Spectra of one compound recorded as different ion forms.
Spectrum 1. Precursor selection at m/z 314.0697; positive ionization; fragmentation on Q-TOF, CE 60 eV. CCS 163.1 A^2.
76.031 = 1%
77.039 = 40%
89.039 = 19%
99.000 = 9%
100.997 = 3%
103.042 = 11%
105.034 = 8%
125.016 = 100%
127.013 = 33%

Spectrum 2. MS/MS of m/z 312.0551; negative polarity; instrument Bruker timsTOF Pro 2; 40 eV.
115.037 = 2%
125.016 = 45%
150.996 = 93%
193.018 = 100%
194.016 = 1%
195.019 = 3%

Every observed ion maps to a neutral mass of 313.0624 from 314.0697 as [M+H]+; 313.0624 from 312.0551 as [M-H]-.
1. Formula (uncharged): C16H12ClN3O2
2. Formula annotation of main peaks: from the [M+H]+ precursor, 125.016 C7H6Cl+; 103.042 C7H5N+; 89.039 C7H5+; 77.039 C6H5+
3. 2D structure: O=C(Cc1ccc(Cl)cc1)Nc1nonc1-c1ccccc1
